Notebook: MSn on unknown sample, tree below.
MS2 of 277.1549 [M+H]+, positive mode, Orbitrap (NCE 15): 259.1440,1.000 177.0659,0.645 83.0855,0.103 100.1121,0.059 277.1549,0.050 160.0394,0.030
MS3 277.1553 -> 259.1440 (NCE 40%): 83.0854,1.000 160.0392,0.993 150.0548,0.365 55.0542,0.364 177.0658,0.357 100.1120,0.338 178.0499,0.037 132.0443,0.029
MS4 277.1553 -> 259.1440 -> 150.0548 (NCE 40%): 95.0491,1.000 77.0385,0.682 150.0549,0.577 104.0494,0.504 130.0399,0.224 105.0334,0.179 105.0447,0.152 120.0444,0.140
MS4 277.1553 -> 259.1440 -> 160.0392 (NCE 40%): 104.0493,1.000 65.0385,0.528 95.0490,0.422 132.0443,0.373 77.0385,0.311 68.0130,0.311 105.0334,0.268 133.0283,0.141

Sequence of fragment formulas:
C15H21N2O3+ -(H2O)-> C15H19N2O2+ -(C6H13N)-> C9H6NO2+
FORMULA: C15H20N2O3
SMILES: CC(C)(O)C(C)(C)NC(=O)Cc1noc2ccccc12
